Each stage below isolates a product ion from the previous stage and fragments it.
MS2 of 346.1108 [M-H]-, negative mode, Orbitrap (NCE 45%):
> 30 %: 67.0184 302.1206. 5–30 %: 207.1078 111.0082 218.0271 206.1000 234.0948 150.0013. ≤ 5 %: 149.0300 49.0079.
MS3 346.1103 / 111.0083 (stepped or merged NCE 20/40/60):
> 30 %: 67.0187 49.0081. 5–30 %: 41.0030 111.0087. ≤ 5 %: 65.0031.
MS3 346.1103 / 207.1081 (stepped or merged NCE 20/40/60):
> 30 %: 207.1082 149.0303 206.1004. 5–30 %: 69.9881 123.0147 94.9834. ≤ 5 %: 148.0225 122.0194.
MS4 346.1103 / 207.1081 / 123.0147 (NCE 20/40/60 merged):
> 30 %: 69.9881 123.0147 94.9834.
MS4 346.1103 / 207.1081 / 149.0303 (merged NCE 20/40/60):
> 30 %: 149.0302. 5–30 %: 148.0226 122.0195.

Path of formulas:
C18H20NO4S-, minus C6H3O4 gives C12H17NS-, minus C6H12 gives C6H5NS-
C18H20NO4S-, minus C6H3O4 gives C12H17NS-, minus C4H10 gives C8H7NS-
Composition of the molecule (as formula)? C18H21NO4S
Predicted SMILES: CC(C)(C)C1CCc2c(sc(NC(=O)c3ccco3)c2C(=O)O)C1
Which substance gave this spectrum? CaCCinh-A01
